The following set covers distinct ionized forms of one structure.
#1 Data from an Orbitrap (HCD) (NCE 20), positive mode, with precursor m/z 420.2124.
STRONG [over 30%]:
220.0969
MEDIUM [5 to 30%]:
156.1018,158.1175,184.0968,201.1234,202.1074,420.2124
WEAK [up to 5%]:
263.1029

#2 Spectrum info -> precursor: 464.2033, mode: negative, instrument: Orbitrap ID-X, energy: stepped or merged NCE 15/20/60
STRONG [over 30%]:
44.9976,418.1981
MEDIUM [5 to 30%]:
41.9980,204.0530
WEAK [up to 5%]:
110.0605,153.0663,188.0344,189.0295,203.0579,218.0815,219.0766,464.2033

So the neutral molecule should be 419.2051 from 420.2124 as [M+H]+, 419.2051 from 464.2033 as [M+HCOO]-.
Question: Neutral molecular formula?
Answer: C21H29N3O6
Question: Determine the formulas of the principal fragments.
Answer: from the [M+HCOO]- precursor, 418.1981 C21H28N3O6-, 218.0815 C12H12NO3-, 44.9976 CHO2-, 41.9980 CNO-
Question: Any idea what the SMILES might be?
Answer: CCOC(=O)C1CCN(C(=O)NC2CC(=O)N(c3ccc(OC)c(OC)c3)C2)CC1
